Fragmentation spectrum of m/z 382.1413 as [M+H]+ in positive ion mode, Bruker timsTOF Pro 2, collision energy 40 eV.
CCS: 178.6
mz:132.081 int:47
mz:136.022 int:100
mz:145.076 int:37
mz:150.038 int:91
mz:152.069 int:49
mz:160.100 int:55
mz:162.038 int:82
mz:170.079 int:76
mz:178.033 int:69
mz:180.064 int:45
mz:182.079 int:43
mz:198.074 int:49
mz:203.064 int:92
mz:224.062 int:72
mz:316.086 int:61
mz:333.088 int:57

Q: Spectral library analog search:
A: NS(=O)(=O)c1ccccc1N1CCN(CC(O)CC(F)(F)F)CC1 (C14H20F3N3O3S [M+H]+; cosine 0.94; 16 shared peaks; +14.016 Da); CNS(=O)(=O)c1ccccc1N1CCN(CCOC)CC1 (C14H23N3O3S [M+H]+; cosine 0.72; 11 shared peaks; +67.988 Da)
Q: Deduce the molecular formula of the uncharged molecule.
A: C15H22F3N3O3S
Q: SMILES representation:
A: CNS(=O)(=O)c1ccccc1N1CCN(CC(O)CC(F)(F)F)CC1
